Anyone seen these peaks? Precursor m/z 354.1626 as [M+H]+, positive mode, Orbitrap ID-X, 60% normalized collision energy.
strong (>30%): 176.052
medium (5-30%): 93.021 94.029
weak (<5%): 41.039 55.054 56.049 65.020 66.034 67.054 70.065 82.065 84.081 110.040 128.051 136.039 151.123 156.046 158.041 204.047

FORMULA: C17H21F2N3O3
SMILES: O=C(NC1CC1)C1CCCN(C(=O)c2cccc(OCC(F)F)n2)C1
